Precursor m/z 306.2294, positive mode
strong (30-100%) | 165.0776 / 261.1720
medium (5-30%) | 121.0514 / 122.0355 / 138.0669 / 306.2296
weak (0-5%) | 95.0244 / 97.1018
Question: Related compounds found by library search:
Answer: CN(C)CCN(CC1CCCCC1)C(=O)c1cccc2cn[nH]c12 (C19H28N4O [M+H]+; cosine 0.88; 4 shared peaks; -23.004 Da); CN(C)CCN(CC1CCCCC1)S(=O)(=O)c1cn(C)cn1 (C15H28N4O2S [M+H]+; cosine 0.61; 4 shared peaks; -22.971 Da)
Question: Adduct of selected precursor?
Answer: [M+H]+
Question: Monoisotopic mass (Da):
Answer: 305.2216
Question: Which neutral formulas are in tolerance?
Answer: C16H27N5O (+1.8 ppm), C16H35NS2 (+3.4 ppm), C15H32ClN3O (-4.2 ppm), C15H31NO5 (+6.2 ppm); 7 CHNOPSFCl formulas within 10 ppm
Question: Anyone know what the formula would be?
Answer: C16H27N5O
Question: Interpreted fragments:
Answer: 261.1720 C14H21N4O+, 165.0776 C7H9N4O+, 122.0355 C5H4N3O+, 121.0514 C5H5N4+
Question: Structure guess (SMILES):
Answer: CN(C)CCN(CC1CCCCC1)C(=O)c1cncnc1N
Question: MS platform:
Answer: Bruker timsTOF Pro 2
Question: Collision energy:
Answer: stepped 20/40/60 eV
Question: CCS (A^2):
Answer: 177.7
